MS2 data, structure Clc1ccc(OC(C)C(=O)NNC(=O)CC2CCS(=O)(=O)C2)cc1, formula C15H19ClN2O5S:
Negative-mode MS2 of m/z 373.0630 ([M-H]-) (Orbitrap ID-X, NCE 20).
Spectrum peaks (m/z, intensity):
63.962:0.197 64.969:0.079 71.049:1.000 78.985:0.324 89.023:0.067 117.000:0.316 125.096:0.021 126.994:0.723 150.012:0.043 151.005:0.039
177.021:0.148 189.057:0.909 213.042:0.188 245.058:0.417 301.039:0.174 373.060:0.749
